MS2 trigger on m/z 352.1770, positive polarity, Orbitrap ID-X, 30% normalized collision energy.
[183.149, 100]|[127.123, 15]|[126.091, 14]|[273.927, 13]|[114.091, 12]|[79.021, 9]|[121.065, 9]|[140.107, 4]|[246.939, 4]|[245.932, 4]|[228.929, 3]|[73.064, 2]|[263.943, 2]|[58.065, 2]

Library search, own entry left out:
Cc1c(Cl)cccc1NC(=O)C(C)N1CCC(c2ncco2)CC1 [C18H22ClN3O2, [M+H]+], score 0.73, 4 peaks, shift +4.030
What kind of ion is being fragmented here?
[M+H]+
Monoisotopic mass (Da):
351.1714
Candidate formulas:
C16H22FN5O3 (-2.7 ppm), C14H21F4N5O (+4.3 ppm), C18H25NO6 (+4.4 ppm), C18H26ClN3O2 (-4.6 ppm), C16H27F2NO3S (+5.0 ppm); 21 CHNOPSFCl formulas within 5 ppm
Neutral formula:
C18H26ClN3O2
What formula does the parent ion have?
C18H27ClN3O2+
Product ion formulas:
183.149 C10H19N2O+; 127.123 C7H15N2+; 126.091 C7H12NO+
Detected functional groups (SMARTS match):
amide, tertiary amine, benzene ring, aryl chloride
Annotated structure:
CCC(=O)N1CCCN(C(C)C(=O)Nc2cccc(Cl)c2C)CC1
